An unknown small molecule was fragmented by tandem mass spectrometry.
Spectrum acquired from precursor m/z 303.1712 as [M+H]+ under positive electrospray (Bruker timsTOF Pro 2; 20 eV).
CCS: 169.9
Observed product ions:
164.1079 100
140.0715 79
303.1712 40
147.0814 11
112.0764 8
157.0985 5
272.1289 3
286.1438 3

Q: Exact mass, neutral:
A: 302.1630
Q: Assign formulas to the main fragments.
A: 164.1079 C10H14NO+; 157.0985 C7H13N2O2+; 147.0814 C10H11O+; 140.0715 C7H10NO2+; 112.0764 C6H10NO+
Q: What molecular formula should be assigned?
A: C17H22N2O3
Q: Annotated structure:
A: COc1cccc(C2(NC(=O)C3CCN(C)C(=O)C3)CC2)c1
